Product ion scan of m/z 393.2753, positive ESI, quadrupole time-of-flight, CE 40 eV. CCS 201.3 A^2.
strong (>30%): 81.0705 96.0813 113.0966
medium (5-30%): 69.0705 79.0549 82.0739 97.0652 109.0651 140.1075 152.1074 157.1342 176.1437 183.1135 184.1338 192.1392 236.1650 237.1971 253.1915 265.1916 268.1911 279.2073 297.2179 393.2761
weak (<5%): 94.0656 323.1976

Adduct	[M+H]+
Formula	C22H36N2O4
Smiles	COC(C(=O)N1CCOC2(CCN(C(=O)C(C)C3CC3)CC2)C1)C1CCCC1
Name	1-[4-(2-cyclopentyl-2-methoxyacetyl)-1-oxa-4,9-diazaspiro[5.5]undecan-9-yl]-2-cyclopropylpropan-1-one
